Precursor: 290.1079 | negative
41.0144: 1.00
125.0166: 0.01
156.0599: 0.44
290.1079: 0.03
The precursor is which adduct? [M-H]-. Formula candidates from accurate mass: C13H17N5OS (-0.7 ppm), C7H16F3N5O4 (-0.9 ppm), C14H23Cl2NO (-1.7 ppm), C15H18ClN3O (+4.6 ppm), C10H18FN5O2S (-4.6 ppm); 14 CHNOPSFCl formulas within 5 ppm. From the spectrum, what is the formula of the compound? C13H17N5OS. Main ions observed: 156.0599 C6H10N3S-; 41.0144 CHN2-. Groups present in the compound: urea; pyridine. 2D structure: CC(C)(C)c1nsc(NC(=O)NCc2cccnc2)n1. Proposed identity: 3-(3-tert-butyl-1,2,4-thiadiazol-5-yl)-1-[(pyridin-3-yl)methyl]urea. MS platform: Orbitrap ID-X, MSn scans merged into one pseudo-MS2. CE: stepped or merged NCE 20/30/40/60.
